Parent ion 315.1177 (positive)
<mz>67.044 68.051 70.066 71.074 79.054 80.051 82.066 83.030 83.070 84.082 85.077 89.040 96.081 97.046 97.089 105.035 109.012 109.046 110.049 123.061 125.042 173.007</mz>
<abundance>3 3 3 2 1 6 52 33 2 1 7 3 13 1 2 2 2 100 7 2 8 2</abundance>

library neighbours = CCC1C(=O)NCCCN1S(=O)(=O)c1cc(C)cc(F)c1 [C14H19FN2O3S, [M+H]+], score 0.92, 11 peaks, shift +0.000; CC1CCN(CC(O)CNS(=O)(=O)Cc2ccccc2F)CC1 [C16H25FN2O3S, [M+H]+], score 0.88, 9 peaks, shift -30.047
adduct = [M+H]+
neutral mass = 314.1100
formula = C14H19FN2O3S
fragments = 109.046 C7H6F+, 96.081 C6H10N+, 82.066 C5H8N+
groups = lactam; sulfonamide; benzene ring; aryl fluoride
smiles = CCC1C(=O)NCCCN1S(=O)(=O)c1c(C)cccc1F
instrument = Bruker timsTOF Pro 2
collision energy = 60 eV
ccs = 164.3
